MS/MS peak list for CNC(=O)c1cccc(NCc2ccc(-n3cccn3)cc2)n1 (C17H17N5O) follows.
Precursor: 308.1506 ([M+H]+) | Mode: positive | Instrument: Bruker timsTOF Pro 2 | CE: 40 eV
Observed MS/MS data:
# m/z (Th) | I(rel) | annotation
103.055 | 29 | 
127.055 | 41 | 
128.062 | 88 | 
130.066 | 111 | 
157.077 | 1000 | C10H9N2+
